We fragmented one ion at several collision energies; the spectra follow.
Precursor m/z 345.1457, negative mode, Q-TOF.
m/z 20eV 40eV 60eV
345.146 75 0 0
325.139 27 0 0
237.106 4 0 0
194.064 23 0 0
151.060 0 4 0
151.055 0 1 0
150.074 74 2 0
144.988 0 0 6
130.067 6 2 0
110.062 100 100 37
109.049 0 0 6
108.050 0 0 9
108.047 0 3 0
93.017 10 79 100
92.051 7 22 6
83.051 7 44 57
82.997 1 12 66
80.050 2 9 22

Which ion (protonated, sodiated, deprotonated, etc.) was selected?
[M-H]-
Peak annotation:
325.139 C16H22FN2O2S-, 194.064 C10H12NOS-, 150.074 C6H10F2NO-, 93.017 C3H3F2O-, 92.051 C6H6N-, 83.051 C5H7O-, 80.050 C5H6N-
State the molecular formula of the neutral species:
C16H24F2N2O2S
Proposed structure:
CC(C)CC(NC(=O)N1CCOC(C)(C(F)F)C1)c1cccs1
